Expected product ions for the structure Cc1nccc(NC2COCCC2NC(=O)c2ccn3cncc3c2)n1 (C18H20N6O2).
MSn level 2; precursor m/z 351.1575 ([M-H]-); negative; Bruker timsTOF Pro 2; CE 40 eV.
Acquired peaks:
117.0464 100 C7H5N2-
108.0573 64 C5H6N3-
233.1046 59 C11H13N4O2-
212.0823 19 C12H10N3O-
351.1590 16 C18H19N6O2-
160.0883 8 C9H10N3-
91.0301 5 C5H3N2-
159.0565 5 C9H7N2O-
